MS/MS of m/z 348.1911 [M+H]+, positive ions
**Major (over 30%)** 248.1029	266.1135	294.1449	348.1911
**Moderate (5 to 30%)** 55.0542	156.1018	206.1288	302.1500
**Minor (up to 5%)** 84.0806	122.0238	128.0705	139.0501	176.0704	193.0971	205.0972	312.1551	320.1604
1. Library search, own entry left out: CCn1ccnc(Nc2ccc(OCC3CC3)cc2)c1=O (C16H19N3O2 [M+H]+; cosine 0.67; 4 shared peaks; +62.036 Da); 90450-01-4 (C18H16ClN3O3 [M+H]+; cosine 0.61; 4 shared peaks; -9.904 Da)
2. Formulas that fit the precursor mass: C13H26ClN7O2 (+0.5 ppm), C16H27F2N3OS (-1.3 ppm), C18H25N3O4 (-2.0 ppm), C10H27ClFN7O3 (-2.8 ppm), C9H24F3N9S (+3.1 ppm); 17 CHNOPSFCl formulas within 5 ppm
3. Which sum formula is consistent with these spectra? C18H25N3O4
4. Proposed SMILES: O(CC)C(=O)N1CCC(NC(=O)c2ccnc(OCC3CC3)c2)CC1
5. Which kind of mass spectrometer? Orbitrap ID-X
6. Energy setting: NCE 20
